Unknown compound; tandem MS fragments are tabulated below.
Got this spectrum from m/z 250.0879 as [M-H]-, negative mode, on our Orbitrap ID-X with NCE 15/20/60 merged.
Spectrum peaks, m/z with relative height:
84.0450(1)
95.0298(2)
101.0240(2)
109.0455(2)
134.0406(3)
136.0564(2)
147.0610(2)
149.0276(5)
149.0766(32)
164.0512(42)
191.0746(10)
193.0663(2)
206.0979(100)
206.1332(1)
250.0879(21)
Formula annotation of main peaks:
206.0979 C12H13FNO-; 191.0746 C11H10FNO-; 164.0512 C9H7FNO-; 134.0406 C8H5FN-
Formula:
C13H14FNO3
Enter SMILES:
CN(Cc1ccc(F)cc1)C(=O)C1(C(=O)O)CC1
